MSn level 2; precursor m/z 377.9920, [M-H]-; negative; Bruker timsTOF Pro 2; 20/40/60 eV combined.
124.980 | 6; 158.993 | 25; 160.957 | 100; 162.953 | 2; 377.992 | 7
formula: C13H15Cl2N3O2S2
fragments: 160.957 C6H3Cl2O-; 124.980 C6H2ClO-
smiles: CCNc1nnc(SCC(O)COc2ccc(Cl)cc2Cl)s1
